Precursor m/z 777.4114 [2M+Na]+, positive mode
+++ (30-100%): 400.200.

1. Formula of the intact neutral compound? C20H28FN3O3
2. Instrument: Bruker timsTOF Pro 2
3. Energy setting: 20 eV
4. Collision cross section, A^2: 279.5
